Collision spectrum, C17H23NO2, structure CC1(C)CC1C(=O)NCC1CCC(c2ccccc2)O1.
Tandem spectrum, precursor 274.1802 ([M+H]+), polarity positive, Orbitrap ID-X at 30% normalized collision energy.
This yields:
strong (>30%): 97.065
medium (5-30%): 69.070 117.070 143.086 160.112 178.123
weak (<5%): 79.054 256.170
